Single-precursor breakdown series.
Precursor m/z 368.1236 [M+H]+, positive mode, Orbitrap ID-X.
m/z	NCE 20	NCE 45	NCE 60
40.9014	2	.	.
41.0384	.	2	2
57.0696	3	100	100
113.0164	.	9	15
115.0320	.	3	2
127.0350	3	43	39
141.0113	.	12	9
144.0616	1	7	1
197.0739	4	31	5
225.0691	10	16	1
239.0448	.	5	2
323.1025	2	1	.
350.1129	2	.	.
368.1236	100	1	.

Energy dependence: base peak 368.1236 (C17H20F2N3O2S+) at low CE -> 57.0696 (C4H9+) at high CE.
formula	C17H19F2N3O2S
smiles	O=C(Nc1nc(CC(=O)NCc2c(F)cccc2F)cs1)C(C)(C)C
